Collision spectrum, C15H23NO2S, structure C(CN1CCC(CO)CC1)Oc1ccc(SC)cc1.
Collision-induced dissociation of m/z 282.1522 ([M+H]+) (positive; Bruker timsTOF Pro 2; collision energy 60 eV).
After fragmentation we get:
MAJOR	139.022, 114.092, 111.028, 96.082, 91.055, 84.082, 77.040
MODERATE	152.029, 151.021, 98.097, 82.067, 79.055
